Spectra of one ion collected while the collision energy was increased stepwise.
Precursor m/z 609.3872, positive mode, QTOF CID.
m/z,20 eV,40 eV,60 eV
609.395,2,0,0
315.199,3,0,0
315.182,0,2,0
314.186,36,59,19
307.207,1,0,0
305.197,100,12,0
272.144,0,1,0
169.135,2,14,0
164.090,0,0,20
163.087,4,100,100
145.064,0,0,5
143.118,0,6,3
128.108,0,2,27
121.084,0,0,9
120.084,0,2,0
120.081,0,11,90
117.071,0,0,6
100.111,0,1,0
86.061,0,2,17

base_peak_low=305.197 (C16H25N4O2+); base_peak_high=163.087 (C9H11N2O+)
{"adduct": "[2M+H]+", "fragments": "305.197 C16H25N4O2+, 169.135 C9H17N2O+, 163.087 C9H11N2O+, 128.108 C7H14NO+, 120.081 C8H10N+, 86.061 C4H8NO+", "formula": "C16H24N4O2", "smiles": "C1CCCCC1NC(=O)NC(C)c1ccc(NC(N)=O)cc1", "name": "1-{1-[4-(carbamoylamino)phenyl]ethyl}-3-cyclohexylurea"}
